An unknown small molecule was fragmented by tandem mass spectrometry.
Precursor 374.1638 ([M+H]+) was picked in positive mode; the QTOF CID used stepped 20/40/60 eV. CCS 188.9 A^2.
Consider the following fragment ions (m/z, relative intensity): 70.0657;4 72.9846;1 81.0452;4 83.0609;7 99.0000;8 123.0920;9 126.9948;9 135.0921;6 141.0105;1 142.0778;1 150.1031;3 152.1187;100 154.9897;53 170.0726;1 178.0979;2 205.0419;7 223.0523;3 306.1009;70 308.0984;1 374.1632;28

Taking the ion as [M+H]+, the neutral mass is 374.1638 - 1.0073 = 373.1565 Da.
Filtering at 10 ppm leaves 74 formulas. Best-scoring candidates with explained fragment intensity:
C13H24ClN9S +0.4 ppm, 100%
C18H23N5O2S -1.9 ppm, 100%
C20H24ClN3O2 +2.2 ppm, 100%
C19H24N3O3P +2.7 ppm, 100%
C15H25Cl2N7 +4.5 ppm, 100%
Explained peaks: C20H24ClN3O2 ties C15H25Cl2N7. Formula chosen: C20H24ClN3O2 (+2.2 ppm, RDBE 10).
Peak-by-peak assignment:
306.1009 C15H17ClN3O2+, loss of C5H8
205.0419 C12H10ClO+, loss of C8H15N3O
154.9897 C7H4ClO2+, loss of C13H21N3
152.1187 C8H14N3+, loss of C12H11ClO2
126.9948 C6H4ClO+, loss of C14H21N3O
123.0920 C7H11N2+, loss of C13H14ClNO2
99.0000 C5H4Cl+, loss of C15H21N3O2
Pretty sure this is O=C(c1cc(Cl)ccc1OC1CCCC1)N1CCCC(c2ccn[nH]2)C1 - formula checks out as C20H24ClN3O2.
